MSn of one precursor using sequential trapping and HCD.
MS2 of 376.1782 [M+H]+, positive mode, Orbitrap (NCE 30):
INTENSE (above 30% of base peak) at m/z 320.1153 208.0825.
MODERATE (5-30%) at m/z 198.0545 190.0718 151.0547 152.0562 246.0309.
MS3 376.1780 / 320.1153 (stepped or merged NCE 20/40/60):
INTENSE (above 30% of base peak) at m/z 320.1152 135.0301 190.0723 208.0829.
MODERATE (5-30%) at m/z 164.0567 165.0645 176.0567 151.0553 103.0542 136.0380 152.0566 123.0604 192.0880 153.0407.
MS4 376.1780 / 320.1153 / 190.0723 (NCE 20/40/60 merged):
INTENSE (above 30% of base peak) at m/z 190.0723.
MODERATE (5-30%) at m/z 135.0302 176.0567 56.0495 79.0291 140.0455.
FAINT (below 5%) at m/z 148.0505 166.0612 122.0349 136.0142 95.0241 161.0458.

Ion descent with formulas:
C18H23FN5O3+, minus C4H8 gives C14H15FN5O3+, minus C6H7FO2 gives C8H8N5O+
{"formula": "C18H22FN5O3", "smiles": "C(C)(C)(C)n1ncc2c(=O)[nH]c(NCC(O)COc3ccc(F)cc3)nc21"}
